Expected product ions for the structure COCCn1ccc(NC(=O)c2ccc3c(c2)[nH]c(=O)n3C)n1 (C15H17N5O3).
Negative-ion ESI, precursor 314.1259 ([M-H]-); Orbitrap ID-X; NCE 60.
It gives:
INTENSE (>30%) at m/z 132.032 147.056.
MODERATE (5-30%) at m/z 146.048 149.035.
FAINT (<5%) at m/z 108.020 172.051 254.068 268.083.
